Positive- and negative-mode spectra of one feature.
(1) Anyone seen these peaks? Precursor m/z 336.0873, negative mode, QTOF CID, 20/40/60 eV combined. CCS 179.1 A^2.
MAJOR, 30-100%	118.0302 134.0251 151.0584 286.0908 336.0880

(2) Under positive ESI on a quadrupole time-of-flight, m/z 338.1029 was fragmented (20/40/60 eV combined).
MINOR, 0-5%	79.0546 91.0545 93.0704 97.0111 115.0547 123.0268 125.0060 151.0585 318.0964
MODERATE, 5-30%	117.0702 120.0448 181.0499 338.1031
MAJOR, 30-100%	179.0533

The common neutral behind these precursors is 337.0946 from 336.0873 as [M-H]-; 337.0956 from 338.1029 as [M+H]+.
{"formula": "C17H17F2NO2S", "fragments": "from the [M-H]- precursor, 286.0908 C16H16NO2S-, 151.0584 C9H11S-, 134.0251 C7H4NO2-, 118.0302 C7H4NO-", "smiles": "O=C(Nc1ccccc1OC(F)F)c1cc2c(s1)CCCCC2"}
